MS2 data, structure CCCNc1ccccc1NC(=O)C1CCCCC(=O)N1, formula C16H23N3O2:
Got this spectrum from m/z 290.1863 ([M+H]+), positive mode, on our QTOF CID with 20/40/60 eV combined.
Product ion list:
272.177 100
108.069 13
255.151 13
151.124 12
185.108 7
112.076 7
109.076 5
290.187 5
84.081 4
171.093 4
213.139 4
244.182 3
213.103 3
157.076 3
132.069 3
161.108 3
119.061 3
158.084 2
156.069 2
227.155 2
